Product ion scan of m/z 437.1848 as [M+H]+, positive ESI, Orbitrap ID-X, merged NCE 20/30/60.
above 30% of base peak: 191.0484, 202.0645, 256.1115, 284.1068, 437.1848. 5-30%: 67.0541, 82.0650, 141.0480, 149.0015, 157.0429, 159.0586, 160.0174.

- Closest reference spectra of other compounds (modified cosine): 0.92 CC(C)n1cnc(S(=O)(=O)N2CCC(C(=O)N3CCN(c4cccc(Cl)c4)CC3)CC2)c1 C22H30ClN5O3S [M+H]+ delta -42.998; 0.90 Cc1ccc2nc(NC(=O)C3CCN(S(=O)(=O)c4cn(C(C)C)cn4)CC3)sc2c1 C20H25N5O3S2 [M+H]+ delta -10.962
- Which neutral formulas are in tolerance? C20H28N4O5S (-1.2 ppm), C11H30FN8O5PS (-1.4 ppm), C17H30Cl2F4N4 (-1.9 ppm), C20H26ClFN6O2 (-3.3 ppm); 102 CHNOPSFCl formulas within 5 ppm
- Top-ranked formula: C20H28N4O5S
- Determine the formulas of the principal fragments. 256.1115 C11H18N3O2S+; 202.0645 C7H12N3O2S+; 191.0484 C6H11N2O3S+; 160.0174 C4H6N3O2S+; 157.0429 C6H9N2OS+; 82.0650 C5H8N+; 67.0541 C5H7+
- What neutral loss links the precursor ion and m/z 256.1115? C9H11NO3
- SMILES: COc1cc(NC(=O)C2CCN(S(=O)(=O)c3cn(C(C)C)cn3)CC2)cc(OC)c1
- Which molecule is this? N-(3,5-DIMETHOXYPHENYL)-1-{[1-(PROPAN-2-YL)-1H-IMIDAZOL-4-YL]SULFONYL}PIPERIDINE-4-CARBOXAMIDE
